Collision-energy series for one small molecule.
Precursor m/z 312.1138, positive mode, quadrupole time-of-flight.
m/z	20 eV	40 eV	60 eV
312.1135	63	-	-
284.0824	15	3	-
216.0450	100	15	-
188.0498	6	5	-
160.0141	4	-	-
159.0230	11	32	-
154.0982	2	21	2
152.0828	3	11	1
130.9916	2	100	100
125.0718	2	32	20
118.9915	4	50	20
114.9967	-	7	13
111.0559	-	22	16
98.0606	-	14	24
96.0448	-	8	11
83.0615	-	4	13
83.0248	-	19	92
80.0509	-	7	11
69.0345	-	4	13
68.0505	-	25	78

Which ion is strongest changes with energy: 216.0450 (C7H10N3O3S+) at the low end, 130.9916 (C3H3N2O2S+) at the high end.
adduct	[M+H]+
fragments	284.0824 C10H14N5O3S+, 216.0450 C7H10N3O3S+, 159.0230 C5H7N2O2S+, 154.0982 C7H12N3O+, 152.0828 C7H10N3O+, 130.9916 C3H3N2O2S+, 125.0718 C6H9N2O+, 114.9967 C3H3N2OS+
formula	C12H17N5O3S
smiles	CCn1nccc1S(=O)(=O)N1CCC(c2nc(C)no2)C1
